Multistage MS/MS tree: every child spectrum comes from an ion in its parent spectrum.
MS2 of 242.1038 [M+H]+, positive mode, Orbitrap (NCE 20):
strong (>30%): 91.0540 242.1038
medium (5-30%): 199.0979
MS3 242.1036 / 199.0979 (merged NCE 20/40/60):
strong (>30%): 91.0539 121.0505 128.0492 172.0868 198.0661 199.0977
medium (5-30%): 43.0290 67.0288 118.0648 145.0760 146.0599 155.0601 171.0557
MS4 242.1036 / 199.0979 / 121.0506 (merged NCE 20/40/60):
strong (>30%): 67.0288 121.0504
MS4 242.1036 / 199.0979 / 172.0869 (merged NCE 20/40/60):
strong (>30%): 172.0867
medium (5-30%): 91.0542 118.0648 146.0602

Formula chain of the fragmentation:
C12H12N5O+, minus CHNO gives C11H11N4+, minus C6H6 gives C5H5N4+
C12H12N5O+, minus CHNO gives C11H11N4+, minus CHN gives C10H10N3+
FORMULA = C12H11N5O
CLASS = Purines and purine derivatives
SMILES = Nc1nc(OCc2ccccc2)c2[nH]cnc2n1
NAME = o6-benzylguanine
